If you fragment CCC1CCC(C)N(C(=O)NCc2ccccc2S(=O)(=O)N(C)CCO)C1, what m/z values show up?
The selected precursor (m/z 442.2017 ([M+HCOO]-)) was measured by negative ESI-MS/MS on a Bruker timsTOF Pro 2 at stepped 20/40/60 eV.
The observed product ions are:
120.013 108
132.044 33
138.023 306
259.180 40
269.061 388
323.145 168
332.236 65
396.199 999
